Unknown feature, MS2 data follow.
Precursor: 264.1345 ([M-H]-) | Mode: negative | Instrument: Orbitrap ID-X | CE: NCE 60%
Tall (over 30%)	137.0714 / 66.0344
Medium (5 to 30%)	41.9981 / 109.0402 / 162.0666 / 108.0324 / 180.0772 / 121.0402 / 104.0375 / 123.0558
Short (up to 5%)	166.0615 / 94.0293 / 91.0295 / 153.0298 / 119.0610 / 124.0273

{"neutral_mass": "265.1426", "precursor_ion": "C13H18N3O3-", "formula": "C13H19N3O3", "rdbe": "6", "groups": "amide; alcohol", "smiles": "CN(CC1(O)CCCC1)C(=O)c1cc(C(N)=O)c[nH]1"}
